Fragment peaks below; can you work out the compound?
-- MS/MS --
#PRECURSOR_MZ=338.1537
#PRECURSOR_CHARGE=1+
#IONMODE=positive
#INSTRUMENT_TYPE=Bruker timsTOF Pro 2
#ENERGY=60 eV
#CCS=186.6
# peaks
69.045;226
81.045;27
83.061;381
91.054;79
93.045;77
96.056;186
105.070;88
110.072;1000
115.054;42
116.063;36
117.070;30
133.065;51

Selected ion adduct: [M+H]+. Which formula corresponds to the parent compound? C16H23N3O3S. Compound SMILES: COc1cc(C)c(S(=O)(=O)N(C)c2cnn(C)c2)cc1C(C)C. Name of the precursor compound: 4-methoxy-N,2-dimethyl-N-(1-methyl-1H-pyrazol-4-yl)-5-(propan-2-yl)benzene-1-sulfonamide.
